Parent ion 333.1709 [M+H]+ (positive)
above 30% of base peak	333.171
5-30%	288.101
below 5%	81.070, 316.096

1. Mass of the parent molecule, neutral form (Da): 332.1637
2. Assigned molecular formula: C20H20N4O
3. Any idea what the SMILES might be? Cc1ccccc1C1(C(=O)NCc2ccc(-n3ccnc3)nc2)CC1
4. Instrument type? Orbitrap ID-X
5. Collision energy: NCE 20%
